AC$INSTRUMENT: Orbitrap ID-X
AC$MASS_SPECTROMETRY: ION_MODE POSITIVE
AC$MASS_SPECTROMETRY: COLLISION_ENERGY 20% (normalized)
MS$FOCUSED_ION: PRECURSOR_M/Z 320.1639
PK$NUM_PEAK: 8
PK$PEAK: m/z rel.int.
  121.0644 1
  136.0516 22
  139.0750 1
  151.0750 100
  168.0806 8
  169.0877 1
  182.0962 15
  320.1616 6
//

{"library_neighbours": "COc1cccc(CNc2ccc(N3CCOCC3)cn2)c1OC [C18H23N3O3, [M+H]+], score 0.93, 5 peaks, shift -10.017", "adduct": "[M+H]+", "formula": "C21H21NO2", "precursor_ion": "C21H22NO2+", "smiles": "COc1cccc(CNc2ccc3c4c(cccc24)CC3)c1OC"}
